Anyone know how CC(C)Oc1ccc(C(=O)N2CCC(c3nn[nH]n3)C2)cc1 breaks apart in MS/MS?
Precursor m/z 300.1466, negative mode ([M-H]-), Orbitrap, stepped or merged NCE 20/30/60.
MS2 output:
42.0093, 35;
92.0261, 5;
93.0342, 2;
108.0214, 2;
148.0398, 5;
178.0868, 3;
200.0711, 3;
272.1404, 3;
300.1466, 100
